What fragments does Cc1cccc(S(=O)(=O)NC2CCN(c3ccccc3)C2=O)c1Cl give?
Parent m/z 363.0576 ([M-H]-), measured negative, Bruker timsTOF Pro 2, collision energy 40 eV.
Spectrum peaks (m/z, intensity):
# Product m/z;I(rel)
63.963;2
92.051;17
98.931;9
130.066;10
139.032;56
155.017;15
166.043;18
173.072;17
188.978;14
194.028;100
203.989;12
222.024;10
230.005;94
363.057;12
CCS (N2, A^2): 182.3
